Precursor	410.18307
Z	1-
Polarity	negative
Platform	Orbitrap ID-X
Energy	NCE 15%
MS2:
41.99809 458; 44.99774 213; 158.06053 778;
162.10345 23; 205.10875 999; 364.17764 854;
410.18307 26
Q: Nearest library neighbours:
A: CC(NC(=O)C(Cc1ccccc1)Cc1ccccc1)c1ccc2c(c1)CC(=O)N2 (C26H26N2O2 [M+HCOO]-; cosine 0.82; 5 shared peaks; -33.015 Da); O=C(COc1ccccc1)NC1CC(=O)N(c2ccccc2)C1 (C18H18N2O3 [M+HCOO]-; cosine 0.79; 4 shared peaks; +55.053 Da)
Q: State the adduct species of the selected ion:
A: [M+HCOO]-
Q: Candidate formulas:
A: C20H23N5O2 (-0.8 ppm), C12H25ClFN9O (-1.6 ppm), C13H28F4N3O2P (-1.8 ppm), C15H26F3N5S (-3.4 ppm); 20 CHNOPSFCl formulas within 5 ppm
Q: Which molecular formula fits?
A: C20H23N5O2
Q: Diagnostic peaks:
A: 41.99809 = cyanate
Q: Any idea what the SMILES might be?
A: O=C(Nc1ccc(N2CCCC2)nc1)NC1CC(=O)N(c2ccccc2)C1
